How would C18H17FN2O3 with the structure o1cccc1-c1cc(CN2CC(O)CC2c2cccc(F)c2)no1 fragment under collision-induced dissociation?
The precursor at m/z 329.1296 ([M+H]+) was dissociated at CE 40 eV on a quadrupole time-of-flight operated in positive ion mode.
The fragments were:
Dominant, over 30%: 95.0130	109.0450	147.0610	149.0770	162.0722	163.0800	176.0878	194.0989.
Ion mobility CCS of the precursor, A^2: 178.2
